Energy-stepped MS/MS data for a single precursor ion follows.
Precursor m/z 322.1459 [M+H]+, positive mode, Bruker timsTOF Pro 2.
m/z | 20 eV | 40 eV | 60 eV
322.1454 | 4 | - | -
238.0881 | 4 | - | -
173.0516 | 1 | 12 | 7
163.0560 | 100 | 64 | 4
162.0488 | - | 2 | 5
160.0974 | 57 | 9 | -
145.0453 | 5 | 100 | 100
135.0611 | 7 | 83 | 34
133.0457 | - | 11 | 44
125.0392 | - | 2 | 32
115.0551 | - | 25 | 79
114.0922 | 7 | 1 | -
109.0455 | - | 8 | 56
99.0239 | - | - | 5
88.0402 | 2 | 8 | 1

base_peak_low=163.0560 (C10H8FO+); base_peak_high=145.0453 (C10H6F+)
Question: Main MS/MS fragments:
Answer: 163.0560 C10H8FO+; 160.0974 C7H14NO3+; 145.0453 C10H6F+; 135.0611 C9H8F+; 133.0457 C9H6F+; 109.0455 C7H6F+
Question: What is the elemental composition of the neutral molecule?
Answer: C17H20FNO4
Question: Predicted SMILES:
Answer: O=C(O)CN(C(=O)C1CC1c1cccc(F)c1)C1CCOCC1
